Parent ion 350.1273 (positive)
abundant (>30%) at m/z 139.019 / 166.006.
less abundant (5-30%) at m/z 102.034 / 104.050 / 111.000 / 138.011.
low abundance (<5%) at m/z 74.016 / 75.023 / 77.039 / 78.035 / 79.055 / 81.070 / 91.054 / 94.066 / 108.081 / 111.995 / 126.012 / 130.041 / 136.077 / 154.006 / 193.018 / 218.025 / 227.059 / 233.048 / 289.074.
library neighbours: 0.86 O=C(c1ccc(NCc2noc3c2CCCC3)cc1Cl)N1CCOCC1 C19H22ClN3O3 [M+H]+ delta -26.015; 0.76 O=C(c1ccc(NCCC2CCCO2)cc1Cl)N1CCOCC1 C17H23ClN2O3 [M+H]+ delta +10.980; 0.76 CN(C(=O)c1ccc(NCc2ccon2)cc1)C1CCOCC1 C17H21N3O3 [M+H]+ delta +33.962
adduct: [M+H]+
neutral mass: 349.1193
candidate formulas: C17H20ClN3O3 (+2.0 ppm), C13H24N3O4PS (-7.1 ppm), C22H20ClNO (-9.5 ppm); 81 CHNOPSFCl formulas within 10 ppm
formula: C17H20ClN3O3
fragments: 166.006 C8H5ClNO+; 138.011 C7H5ClN+; 102.034 C7H4N+
smiles: O=C(NCCO)c1ccc(NCc2noc3c2CCCC3)cc1Cl
instrument: Bruker timsTOF Pro 2
collision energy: 60 eV
ccs: 190.9
